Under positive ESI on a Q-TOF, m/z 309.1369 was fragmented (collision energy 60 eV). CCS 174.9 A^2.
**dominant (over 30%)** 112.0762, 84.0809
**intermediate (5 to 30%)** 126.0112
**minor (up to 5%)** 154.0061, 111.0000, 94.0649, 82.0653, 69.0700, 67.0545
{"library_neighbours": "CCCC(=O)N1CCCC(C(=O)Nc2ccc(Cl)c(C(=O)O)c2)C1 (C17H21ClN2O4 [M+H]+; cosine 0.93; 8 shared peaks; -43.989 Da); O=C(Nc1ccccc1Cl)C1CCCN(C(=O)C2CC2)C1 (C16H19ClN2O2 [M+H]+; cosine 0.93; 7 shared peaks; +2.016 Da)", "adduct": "[M+H]+", "formula": "C16H21ClN2O2", "fragments": "126.0112 C6H5ClN+, 112.0762 C6H10NO+, 111.0000 C6H4Cl+, 84.0809 C5H10N+, 69.0700 C5H9+", "rdbe": "7", "name": "1-butanoyl-N-(3-chlorophenyl)piperidine-3-carboxamide", "smiles": "CCCC(=O)N1CCCC(C(=O)Nc2cccc(Cl)c2)C1"}
